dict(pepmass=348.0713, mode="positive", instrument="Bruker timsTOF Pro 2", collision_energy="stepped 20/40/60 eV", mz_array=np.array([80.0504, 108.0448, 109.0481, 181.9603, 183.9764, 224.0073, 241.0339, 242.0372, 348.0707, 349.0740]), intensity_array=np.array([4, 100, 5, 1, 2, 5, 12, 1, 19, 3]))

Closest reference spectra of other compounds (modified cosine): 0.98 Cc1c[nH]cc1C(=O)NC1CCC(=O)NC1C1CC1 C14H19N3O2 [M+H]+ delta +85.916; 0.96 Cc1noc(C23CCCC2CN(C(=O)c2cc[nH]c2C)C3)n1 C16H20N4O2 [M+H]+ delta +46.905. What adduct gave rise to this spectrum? [M+H]+. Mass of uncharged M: 347.0633. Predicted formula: C16H18BrN3O. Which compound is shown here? N-[1-(2-bromophenyl)pyrrolidin-3-yl]-2-methyl-1H-pyrrole-3-carboxamide. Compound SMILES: Cc1[nH]ccc1C(=O)NC1CCN(c2ccccc2Br)C1.
